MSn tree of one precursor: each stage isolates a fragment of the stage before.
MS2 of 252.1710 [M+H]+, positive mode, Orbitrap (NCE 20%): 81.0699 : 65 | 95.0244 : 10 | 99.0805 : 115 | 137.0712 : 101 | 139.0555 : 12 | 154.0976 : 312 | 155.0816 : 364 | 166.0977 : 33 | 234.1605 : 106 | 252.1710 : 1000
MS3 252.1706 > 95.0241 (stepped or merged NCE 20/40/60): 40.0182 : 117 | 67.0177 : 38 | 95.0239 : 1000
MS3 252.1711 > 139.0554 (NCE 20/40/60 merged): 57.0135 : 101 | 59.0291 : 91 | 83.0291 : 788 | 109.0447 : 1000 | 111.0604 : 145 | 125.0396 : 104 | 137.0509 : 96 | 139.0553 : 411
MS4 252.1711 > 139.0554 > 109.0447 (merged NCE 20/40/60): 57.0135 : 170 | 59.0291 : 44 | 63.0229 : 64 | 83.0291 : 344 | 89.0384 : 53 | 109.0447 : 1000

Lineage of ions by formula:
C13H22N3O2+ -(C9H19NO)-> C4H3N2O+
1. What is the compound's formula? C13H21N3O2
2. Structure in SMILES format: CC(C)n1ccc(C(=O)NCC2CCCCO2)n1
